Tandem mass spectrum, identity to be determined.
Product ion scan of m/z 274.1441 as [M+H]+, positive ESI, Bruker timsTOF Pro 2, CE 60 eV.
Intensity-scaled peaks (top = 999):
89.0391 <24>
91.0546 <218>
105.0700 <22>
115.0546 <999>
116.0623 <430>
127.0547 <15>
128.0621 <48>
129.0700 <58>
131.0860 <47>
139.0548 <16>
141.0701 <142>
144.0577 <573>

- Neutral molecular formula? C16H19NO3
- Report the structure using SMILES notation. Cc1ccccc1C1CC1C(=O)NC1(C(=O)O)CCC1
